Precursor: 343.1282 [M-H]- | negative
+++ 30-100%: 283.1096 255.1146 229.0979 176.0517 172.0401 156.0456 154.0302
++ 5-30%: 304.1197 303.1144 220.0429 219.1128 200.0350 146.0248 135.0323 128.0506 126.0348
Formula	C16H19F3N2O3
Fragments	283.1096 C16H15N2O3-, 176.0517 C10H7FNO-, 154.0302 C10H4NO-
Name	piperidin-4-yl 4-(4,4,4-trifluorobutanamido)benzoate
Smiles	c1cc(C(=O)OC2CCNCC2)ccc1NC(=O)CCC(F)(F)F
Instrument	Bruker timsTOF Pro 2
Collision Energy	40 eV
Ccs	188.1
